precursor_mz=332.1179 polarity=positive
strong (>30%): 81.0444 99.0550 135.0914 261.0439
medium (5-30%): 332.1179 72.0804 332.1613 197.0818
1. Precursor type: [M+H-H2O]+
2. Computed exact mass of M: 349.1209
3. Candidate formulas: C15H19N5O3S (+0.9 ppm), C10H23NO12 (-2.4 ppm), C10H26Cl2N5O2P (+3.1 ppm), C10H20ClN9OS (+3.4 ppm), C10H19F4N5O2S (+4.7 ppm); 40 CHNOPSFCl formulas within 5 ppm
4. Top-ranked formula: C15H19N5O3S
5. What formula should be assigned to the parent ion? C15H18N5O2S+
6. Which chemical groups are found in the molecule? alcohol; aniline nitrogen; nitrile; sulfonamide; benzene ring; pyrazole
7. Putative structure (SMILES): [nH]1nccc1CNc1cc(C#N)ccc1S(=O)(=O)NCC(C)(C)O
8. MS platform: Orbitrap ID-X
9. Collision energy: 20% (normalized)
